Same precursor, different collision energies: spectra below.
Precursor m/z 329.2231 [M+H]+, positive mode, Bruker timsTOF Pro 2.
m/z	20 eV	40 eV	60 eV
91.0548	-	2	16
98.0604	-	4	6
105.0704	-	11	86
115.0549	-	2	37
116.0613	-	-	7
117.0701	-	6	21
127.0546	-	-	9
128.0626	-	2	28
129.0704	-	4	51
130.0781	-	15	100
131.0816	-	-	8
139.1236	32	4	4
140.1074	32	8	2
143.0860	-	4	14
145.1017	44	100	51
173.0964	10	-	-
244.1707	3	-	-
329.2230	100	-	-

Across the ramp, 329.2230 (C20H29N2O2+) is the base peak at the low end and 130.0781 (C10H10+) at the high end.
Assigned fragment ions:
145.1017 C11H13+; 143.0860 C11H11+; 140.1074 C8H14NO+; 139.1236 C8H15N2+; 130.0781 C10H10+; 129.0704 C10H9+; 128.0626 C10H8+; 117.0701 C9H9+
Elemental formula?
C20H28N2O2
Top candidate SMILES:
Cc1cc(C)cc(C2(C(=O)NCC(C)CN3CCCC3=O)CC2)c1
